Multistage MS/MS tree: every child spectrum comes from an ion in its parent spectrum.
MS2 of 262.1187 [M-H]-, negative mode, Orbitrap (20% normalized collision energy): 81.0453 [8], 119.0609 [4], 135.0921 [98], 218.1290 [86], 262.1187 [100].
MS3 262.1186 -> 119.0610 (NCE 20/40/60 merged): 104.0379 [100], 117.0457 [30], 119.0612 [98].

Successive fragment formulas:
C13H16N3O3- -(C6H9NO3)-> C7H7N2-
{"formula": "C13H17N3O3", "smiles": "Cn1nccc1C1C(C(=O)O)CCC(=O)N1C1CC1"}
